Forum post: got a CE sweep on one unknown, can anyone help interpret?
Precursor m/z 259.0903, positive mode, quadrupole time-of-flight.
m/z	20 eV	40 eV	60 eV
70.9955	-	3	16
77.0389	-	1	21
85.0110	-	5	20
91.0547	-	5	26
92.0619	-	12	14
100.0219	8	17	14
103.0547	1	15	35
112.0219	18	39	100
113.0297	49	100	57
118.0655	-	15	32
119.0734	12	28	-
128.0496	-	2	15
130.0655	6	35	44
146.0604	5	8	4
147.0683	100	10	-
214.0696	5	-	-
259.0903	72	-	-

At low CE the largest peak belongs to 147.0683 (C9H9NO+); by high CE, 112.0219 (C5H6NS+) is largest.
1. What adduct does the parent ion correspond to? [M+H]+
2. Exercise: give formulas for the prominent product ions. 147.0683 C9H9NO+, 130.0655 C9H8N+, 128.0496 C9H6N+, 119.0734 C8H9N+, 118.0655 C8H8N+, 113.0297 C5H7NS+, 112.0219 C5H6NS+, 103.0547 C8H7+
3. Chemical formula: C14H14N2OS
4. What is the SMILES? Cc1ncsc1CNC(=O)C1Cc2ccccc21
